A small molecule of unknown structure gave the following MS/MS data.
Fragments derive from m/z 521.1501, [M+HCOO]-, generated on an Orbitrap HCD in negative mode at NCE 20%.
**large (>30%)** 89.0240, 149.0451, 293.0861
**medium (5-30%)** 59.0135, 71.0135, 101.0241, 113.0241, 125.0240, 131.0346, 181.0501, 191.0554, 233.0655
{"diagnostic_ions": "113.0241 = hexuronic-acid or hexose ring fragment, 59.0135 = acetate or sugar cross-ring ion", "formula": "C20H28O13", "name": "Primeverin", "smiles": "COC(=O)c1ccc(OC)cc1OC1OC(COC2OCC(O)C(O)C2O)C(O)C(O)C1O"}
